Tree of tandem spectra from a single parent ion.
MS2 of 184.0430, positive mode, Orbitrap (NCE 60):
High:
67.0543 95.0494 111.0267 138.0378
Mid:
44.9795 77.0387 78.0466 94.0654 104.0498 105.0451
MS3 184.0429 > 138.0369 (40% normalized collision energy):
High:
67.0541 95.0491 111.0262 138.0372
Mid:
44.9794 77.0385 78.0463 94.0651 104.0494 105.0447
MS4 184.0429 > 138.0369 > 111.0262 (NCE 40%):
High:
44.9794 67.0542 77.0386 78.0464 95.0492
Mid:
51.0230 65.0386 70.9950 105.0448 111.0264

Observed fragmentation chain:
C8H10NO2S+ -(CH2O2)-> C7H8NS+ -(CHN)-> C6H7S+
Adduct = [M+H]+
Formula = C8H9NO2S
Smiles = O=C(O)C1CCCc2scnc21
